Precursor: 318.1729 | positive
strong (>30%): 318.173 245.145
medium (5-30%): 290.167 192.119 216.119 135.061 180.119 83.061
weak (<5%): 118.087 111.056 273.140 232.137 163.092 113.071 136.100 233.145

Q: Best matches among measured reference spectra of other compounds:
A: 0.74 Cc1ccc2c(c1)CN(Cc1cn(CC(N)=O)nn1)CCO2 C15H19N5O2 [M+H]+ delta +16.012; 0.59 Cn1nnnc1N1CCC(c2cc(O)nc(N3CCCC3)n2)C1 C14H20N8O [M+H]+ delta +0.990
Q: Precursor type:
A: [M+H]+
Q: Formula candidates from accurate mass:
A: C8H22ClF2N9 (+0.5 ppm), C16H20FN5O (+1.4 ppm), C13H26F3NO2S (+6.3 ppm), C17H29Cl2N (-6.6 ppm), C12H26ClF2N3O2 (-8.0 ppm); 25 CHNOPSFCl formulas within 10 ppm
Q: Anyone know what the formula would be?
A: C16H20FN5O
Q: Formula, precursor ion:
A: C16H21FN5O+
Q: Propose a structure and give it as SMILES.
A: NC(=O)Cn1cc(CN2CCCCC2c2ccc(F)cc2)nn1
Q: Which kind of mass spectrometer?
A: Bruker timsTOF Pro 2
Q: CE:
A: 20 eV
Q: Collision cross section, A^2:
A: 174.3
